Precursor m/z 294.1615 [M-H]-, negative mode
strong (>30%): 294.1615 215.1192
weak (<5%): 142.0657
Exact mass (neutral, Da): 295.1685
Formulas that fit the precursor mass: C18H21N3O (+1.1 ppm), C17H26ClNO (-5.1 ppm), C11H26N3O4P (+9.1 ppm); 15 CHNOPSFCl formulas within 10 ppm
Give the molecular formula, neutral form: C18H21N3O
Suggested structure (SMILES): c1ccc2c(CC3COCCN3Cc3cc[nH]c3)c[nH]c2c1
MS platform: Bruker timsTOF Pro 2
Energy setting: 20 eV
CCS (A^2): 169.1
